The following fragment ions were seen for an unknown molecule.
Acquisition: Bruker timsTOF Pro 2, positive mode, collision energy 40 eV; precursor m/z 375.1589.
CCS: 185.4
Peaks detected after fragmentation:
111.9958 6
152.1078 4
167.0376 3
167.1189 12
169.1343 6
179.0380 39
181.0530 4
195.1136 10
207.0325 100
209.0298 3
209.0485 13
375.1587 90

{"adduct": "[M+H]+", "neutral_mass": "374.1510", "precursor_ion": "C19H24ClN4O2+", "formula": "C19H23ClN4O2", "rdbe": "10", "smiles": "CCc1nc2ccc(Cl)cn2c1C(=O)N1CCC2(CCN(C)C2=O)CC1"}
